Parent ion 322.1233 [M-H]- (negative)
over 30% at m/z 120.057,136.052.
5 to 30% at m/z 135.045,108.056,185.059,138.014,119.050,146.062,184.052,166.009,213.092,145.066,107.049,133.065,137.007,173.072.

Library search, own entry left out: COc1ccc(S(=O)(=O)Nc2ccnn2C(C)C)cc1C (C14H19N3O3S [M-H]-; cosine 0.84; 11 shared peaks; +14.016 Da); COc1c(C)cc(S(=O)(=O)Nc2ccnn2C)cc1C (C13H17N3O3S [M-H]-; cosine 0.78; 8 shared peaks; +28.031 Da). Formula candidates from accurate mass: C15H21N3O3S (+0.7 ppm), C18H17F4N (+2.7 ppm), C10H21F4N3O2S (+4.7 ppm), C15H18FN3O4 (+7.6 ppm); 42 CHNOPSFCl formulas within 10 ppm. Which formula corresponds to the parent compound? C15H21N3O3S. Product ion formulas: 133.065 C9H9O-; 119.050 C8H7O-; 108.056 C5H6N3-. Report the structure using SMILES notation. COc1ccc(S(=O)(=O)Nc2ccnn2C(C)C)c(C)c1C. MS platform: Bruker timsTOF Pro 2. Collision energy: 60 eV. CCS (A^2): 186.7.
